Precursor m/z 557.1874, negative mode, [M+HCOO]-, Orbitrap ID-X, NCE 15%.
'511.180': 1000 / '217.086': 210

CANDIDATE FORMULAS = C24H32O12 (-0.4 ppm), C19H33ClF4N2O7 (-4.0 ppm), C24H31F6O3P (-4.5 ppm); 209 CHNOPSFCl formulas within 5 ppm
FORMULA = C24H32O12
FRAGMENTS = 511.180 C24H31O12-, 217.086 C13H13O3-
CLASS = Carbohydrates and carbohydrate conjugates
SMILES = C=C(COC1OC(COC2OCC(O)(CO)C2O)C(O)C(O)C1O)C1Cc2cc(C(C)=O)ccc2O1
